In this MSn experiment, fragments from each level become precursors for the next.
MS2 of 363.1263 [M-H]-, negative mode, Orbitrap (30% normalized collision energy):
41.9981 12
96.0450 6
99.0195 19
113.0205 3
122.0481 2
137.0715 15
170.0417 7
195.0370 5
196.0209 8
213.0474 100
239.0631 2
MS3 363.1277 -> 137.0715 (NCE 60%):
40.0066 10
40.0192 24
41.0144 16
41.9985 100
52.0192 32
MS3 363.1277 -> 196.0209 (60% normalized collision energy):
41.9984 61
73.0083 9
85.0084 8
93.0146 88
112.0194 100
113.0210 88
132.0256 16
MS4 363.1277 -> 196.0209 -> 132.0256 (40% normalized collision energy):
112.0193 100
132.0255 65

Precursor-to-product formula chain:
C17H17F2N4O3- -(C10H8F2N2O2)-> C7H9N2O-
1. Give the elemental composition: C17H18F2N4O3
2. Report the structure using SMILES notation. C1C(c2nc(C)no2)CCCN1C(=O)CNC(=O)c1ccc(F)c(F)c1
